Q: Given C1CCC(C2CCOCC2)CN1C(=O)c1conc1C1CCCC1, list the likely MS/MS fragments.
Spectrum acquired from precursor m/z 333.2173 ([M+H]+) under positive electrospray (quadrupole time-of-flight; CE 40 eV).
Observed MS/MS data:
short (0-5%): 107.086 | medium (5-30%): 68.014, 69.070, 80.050, 84.081, 96.009, 136.040, 136.076, 152.144, 164.071 | tall (30-100%): 108.045, 170.154
Ion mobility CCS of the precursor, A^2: 185.2
